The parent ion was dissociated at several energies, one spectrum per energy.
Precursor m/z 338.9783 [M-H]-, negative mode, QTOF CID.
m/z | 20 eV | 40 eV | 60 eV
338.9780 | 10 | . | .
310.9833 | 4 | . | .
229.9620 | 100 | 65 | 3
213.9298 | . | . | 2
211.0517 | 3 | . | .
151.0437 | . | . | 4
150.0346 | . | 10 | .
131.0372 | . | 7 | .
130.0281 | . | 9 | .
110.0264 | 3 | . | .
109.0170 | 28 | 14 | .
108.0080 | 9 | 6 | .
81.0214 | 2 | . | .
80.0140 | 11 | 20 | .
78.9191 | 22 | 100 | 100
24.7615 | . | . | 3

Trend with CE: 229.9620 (C8H6BrFNO-) dominant early, 78.9191 (Br-) dominant late.
FRAGMENTS	229.9620 C8H6BrFNO-; 109.0170 C5H3NO2-; 80.0140 C4H2NO-; 78.9191 Br-
FORMULA	C13H10BrFN2O3
SMILES	O=C(Cc1ccon1)N1CCOc2cc(F)c(Br)cc21
NAME	1-(6-bromo-7-fluoro-3,4-dihydro-2H-1,4-benzoxazin-4-yl)-2-(1,2-oxazol-3-yl)ethan-1-one
